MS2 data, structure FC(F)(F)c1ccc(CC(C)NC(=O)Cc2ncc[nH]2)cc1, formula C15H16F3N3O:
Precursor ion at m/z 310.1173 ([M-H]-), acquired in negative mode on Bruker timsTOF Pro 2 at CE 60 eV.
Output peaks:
67.031(3),79.032(3),81.046(100),89.040(4),105.047(4),106.042(9),124.051(13),159.045(22)
CCS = 168.7
